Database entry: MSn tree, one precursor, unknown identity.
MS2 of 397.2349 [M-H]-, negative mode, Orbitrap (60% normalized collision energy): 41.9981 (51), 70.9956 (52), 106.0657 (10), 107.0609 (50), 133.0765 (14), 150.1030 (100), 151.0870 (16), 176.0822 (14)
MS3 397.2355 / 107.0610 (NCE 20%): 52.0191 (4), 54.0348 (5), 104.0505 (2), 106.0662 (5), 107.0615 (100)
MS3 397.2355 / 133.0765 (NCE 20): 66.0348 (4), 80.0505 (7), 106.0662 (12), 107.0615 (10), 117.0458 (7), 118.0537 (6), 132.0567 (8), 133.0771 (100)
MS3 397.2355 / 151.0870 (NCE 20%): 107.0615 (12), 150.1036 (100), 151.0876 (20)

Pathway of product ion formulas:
C21H29N6O2-, minus C15H22N4O2 gives C6H7N2-
C21H29N6O2-, minus C13H20N4O2 gives C8H9N2-
C21H29N6O2-, minus C13H18N4O gives C8H11N2O-
Elemental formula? C21H30N6O2. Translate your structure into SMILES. Cc1cc(N2CCN(C(=O)c3n[nH]c4c3CC(C)OC4C)CC2)nc(C(C)C)n1.
